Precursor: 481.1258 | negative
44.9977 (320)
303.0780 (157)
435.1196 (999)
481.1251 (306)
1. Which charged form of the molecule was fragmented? [M+HCOO]-
2. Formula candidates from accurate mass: C12H25FN4O10S (+0.1 ppm), C29H18F2O2 (+0.3 ppm), C21H20ClF3N4O (-0.4 ppm), C22H25ClO7 (-2.9 ppm), C23H20F4O4 (-5.0 ppm); 135 CHNOPSFCl formulas within 5 ppm
3. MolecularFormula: C22H25ClO7
4. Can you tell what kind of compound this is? Benzenoids > Benzene and substituted derivatives > Diphenylmethanes
5. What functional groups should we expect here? alcohol; benzene ring; aryl chloride
6. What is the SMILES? C(O)C12COC(c3ccc(Cl)c(Cc4ccc(OCC)cc4)c3)(O1)C(O)C(O)C2O
7. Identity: Ertugliflozin
8. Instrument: Orbitrap ID-X
9. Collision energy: NCE 15
